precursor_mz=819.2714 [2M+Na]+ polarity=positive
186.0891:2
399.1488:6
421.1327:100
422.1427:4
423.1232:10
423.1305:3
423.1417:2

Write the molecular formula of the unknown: C20H22N4O3S. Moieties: amide, sulfonamide, benzene ring, pyrazole. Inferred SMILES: C(=O)(Nc1cc(S(=O)(=O)N(C)C)ccc1C)c1cnn(-c2ccccc2C)c1. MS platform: Bruker timsTOF Pro 2. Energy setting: 60 eV. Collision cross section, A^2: 289.8.
